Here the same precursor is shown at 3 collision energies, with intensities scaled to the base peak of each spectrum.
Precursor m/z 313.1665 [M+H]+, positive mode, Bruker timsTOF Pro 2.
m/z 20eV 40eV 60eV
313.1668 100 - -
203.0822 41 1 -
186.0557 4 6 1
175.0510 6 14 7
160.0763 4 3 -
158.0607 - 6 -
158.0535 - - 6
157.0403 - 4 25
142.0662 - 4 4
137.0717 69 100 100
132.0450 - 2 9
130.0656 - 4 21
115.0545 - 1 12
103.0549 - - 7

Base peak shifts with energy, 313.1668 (C17H21N4O2+) first, then 137.0717 (C7H9N2O+) at the top of the ramp.
FRAGMENTS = 203.0822 C11H11N2O2+, 175.0510 C9H7N2O2+, 157.0403 C9H5N2O+, 137.0717 C7H9N2O+, 130.0656 C9H8N+, 115.0545 C9H7+
FORMULA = C17H20N4O2
SMILES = Cc1nn(C)c(C)c1C(=O)N1CCCc2c(C(N)=O)cccc21
